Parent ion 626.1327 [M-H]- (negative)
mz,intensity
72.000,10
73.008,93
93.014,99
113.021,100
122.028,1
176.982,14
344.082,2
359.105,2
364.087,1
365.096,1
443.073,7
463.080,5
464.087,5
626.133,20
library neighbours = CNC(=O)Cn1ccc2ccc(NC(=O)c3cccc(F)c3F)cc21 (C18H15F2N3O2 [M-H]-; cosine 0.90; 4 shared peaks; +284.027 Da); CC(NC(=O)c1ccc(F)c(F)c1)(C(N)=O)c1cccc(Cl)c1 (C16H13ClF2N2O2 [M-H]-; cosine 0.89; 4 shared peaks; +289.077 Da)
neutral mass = 627.1422
formula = C29H27F2N5O5S2
fragments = 176.982 C6H3F2O2S-; 113.021 C6H3F2-; 93.014 C6H2F-; 73.008 C6H-; 72.000 C6-
smiles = COc1ncc(-c2ccc3nccc(C#CCN4CCN(S(C)(=O)=O)CC4)c3c2)cc1NS(=O)(=O)c1ccc(F)cc1F
instrument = Orbitrap ID-X, MSn scans merged into one pseudo-MS2
collision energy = NCE 20/40/45/60 merged
